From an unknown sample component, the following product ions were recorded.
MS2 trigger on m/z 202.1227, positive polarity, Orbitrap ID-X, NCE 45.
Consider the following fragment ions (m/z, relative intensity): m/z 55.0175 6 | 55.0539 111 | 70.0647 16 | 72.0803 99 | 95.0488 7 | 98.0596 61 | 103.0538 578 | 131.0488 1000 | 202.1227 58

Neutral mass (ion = [M+H]+): 202.1227 - 1.0073 = 201.1154 Da.
A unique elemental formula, C13H15NO, is obtained at 5 ppm (+0.3 ppm; RDBE 7).
Main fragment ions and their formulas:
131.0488 C9H7O+, loss of pyrrolidine (C4H9N)
103.0538 C8H7+, loss of C5H9NO
98.0596 C5H8NO+, loss of C8H8
72.0803 C4H10N+, loss of C9H6O
55.0539 C4H7+, loss of C9H9NO
Name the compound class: Phenylpropanoids and polyketides / Cinnamic acids and derivatives
Most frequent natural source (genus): Piper
The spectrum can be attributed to 1-Cinnamoylpyrrolidine, C13H15NO, O=C(C=Cc1ccccc1)N1CCCC1.
WARNING: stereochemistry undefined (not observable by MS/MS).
